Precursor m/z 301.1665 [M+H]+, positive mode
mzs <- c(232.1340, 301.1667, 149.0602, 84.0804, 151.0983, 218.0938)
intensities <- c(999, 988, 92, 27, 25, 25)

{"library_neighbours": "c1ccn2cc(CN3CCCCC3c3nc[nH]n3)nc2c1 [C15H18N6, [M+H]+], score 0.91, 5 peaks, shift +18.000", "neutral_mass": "300.1586", "formula": "C16H20N4O2", "precursor_ion": "C16H21N4O2+", "smiles": "C(=O)(OC)c1ccc(CN2CCCCC2c2nnc[nH]2)cc1", "instrument": "Bruker timsTOF Pro 2", "collision_energy": "20 eV", "ccs": "174.1"}
